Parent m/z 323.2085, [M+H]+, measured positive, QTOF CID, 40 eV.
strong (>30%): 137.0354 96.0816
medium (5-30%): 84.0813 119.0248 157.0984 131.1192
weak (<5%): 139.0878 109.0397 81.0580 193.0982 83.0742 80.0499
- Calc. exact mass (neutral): 322.2005
- Which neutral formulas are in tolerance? C16H26N4O3 (+2.3 ppm), C9H23FN10O2 (+7.1 ppm), C11H24F2N8O (-9.0 ppm); 17 CHNOPSFCl formulas within 10 ppm
- What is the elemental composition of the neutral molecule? C16H26N4O3
- Give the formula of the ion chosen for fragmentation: C16H27N4O3+
- Which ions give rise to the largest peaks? 157.0984 C7H13N2O2+; 137.0354 C6H5N2O2+; 119.0248 C6H3N2O+; 96.0816 C6H10N+; 84.0813 C5H10N+
- Elucidated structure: CC(C)COc1ccc(NC(=O)NCC2(O)CCN(C)C2)cn1
- What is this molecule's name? 3-[(3-hydroxy-1-methylpyrrolidin-3-yl)methyl]-1-[6-(2-methylpropoxy)pyridin-3-yl]urea
